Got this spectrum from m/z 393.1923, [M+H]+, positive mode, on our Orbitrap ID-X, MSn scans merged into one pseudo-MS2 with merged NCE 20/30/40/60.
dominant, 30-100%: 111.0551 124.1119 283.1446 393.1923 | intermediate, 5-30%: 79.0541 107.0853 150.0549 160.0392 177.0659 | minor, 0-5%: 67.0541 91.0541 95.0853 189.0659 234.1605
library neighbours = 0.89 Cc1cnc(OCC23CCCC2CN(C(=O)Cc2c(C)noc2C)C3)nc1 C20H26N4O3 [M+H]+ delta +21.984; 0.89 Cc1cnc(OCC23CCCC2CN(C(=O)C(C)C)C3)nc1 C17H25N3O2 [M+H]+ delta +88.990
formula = C22H24N4O3
precursor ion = C22H25N4O3+
fragments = 283.1446 C17H19N2O2+, 177.0659 C9H9N2O2+, 160.0392 C9H6NO2+, 124.1119 C8H14N+, 111.0551 C5H7N2O+, 107.0853 C8H11+, 79.0541 C6H7+
smiles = Cc1cnc(OCC23CCCC2CN(C(=O)Cc2noc4ccccc24)C3)nc1
